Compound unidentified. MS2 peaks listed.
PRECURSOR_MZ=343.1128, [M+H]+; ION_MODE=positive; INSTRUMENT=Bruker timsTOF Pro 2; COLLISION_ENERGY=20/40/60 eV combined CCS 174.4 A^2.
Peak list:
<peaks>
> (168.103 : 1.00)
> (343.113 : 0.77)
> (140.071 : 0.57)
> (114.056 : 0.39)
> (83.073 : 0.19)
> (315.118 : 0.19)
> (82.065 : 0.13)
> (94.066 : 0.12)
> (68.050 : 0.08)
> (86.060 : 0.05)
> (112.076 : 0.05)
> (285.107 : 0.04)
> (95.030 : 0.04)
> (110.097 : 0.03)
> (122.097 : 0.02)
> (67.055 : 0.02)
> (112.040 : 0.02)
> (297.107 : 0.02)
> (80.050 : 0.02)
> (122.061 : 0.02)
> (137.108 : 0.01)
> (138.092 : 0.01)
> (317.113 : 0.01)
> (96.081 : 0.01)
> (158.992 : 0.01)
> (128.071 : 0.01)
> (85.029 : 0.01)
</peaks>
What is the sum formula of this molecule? C15H19FN2O4S
Groups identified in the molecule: lactone, tertiary amine, sulfonamide, benzene ring, piperidine, aryl fluoride
Top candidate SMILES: O=C1OCCC1N1CCCC(NS(=O)(=O)c2cccc(F)c2)C1
